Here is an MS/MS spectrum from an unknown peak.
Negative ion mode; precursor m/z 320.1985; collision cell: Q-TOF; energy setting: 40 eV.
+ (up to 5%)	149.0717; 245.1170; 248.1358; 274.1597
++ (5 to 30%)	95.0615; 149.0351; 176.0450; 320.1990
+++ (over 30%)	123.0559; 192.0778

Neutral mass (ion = [M-H]-): 320.1985 + 1.0073 = 321.2058 Da.
Against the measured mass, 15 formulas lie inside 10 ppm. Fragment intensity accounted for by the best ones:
C10H27N9OS -0.5 ppm, 98%
C17H27N3O3 +1.7 ppm, 99%
C15H32NO4P -3.5 ppm, 95%
Tie-break: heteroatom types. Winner C17H27N3O3 (+1.7 ppm, RDBE 6); runner-up C10H27N9OS needs more element kinds.
How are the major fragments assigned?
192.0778 C9H10N3O2-, loss of C8H16O
176.0450 C8H6N3O2-, loss of C9H20O
149.0351 C7H5N2O2-, loss of C10H21NO
123.0559 C6H7N2O-, loss of C11H19NO2
95.0615 C5H7N2-, loss of C12H19NO3
Annotated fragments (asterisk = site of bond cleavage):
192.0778 *CC(*)NC(=O)c1c(C)c(C)n[nH]c1=O
176.0450 *C(*)NC(=O)c1c(C)c(C)n[nH]c1=O
149.0351 *C(=O)c1c(C)c(C)n[nH]c1=O
123.0559 *c1c(C)c(C)n[nH]c1=O
Everything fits CCOC1CC(NC(=O)c2c(C)c(C)n[nH]c2=O)C1(CC)CC, a C17H27N3O3 molecule.
